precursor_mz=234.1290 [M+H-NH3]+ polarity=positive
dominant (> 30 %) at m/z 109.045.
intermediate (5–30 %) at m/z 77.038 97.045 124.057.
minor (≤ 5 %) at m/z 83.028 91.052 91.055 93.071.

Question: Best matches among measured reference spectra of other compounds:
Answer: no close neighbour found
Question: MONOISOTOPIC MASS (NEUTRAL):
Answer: 250.1481
Question: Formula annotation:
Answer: C14H19FN2O
Question: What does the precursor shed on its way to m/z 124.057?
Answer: C7H10O
Question: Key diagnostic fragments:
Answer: 109.045 = fluorobenzyl, 77.038 = phenyl
Question: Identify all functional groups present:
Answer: amide, secondary amine, benzene ring, aryl fluoride
Question: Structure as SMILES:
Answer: NC(=O)C1CCCCC1NCc1ccccc1F
Question: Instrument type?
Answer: Bruker timsTOF Pro 2
Question: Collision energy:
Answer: 40 eV
Question: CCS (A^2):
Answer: 150.6
